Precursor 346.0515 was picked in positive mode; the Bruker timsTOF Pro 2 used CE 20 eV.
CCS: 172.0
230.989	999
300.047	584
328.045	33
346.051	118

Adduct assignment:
[M+H]+
Which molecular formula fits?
C14H16ClNO5S
Which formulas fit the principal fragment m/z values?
328.045 C14H15ClNO4S+; 300.047 C13H15ClNO3S+; 230.989 C9H8ClO3S+
What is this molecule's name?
1-[2-chloro-5-(ethanesulfonyl)benzoyl]pyrrolidine-2-carboxylic acid
Propose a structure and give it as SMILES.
CCS(=O)(=O)c1ccc(Cl)c(C(=O)N2CCCC2C(=O)O)c1
